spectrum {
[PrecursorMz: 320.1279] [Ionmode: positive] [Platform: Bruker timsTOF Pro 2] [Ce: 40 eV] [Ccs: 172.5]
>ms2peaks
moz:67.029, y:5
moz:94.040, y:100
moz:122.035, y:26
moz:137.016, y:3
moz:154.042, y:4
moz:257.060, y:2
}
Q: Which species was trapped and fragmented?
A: [M+H]+
Q: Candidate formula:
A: C15H18ClN5O
Q: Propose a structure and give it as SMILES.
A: CN(C)C(CNC(=O)c1nccnc1N)c1ccccc1Cl
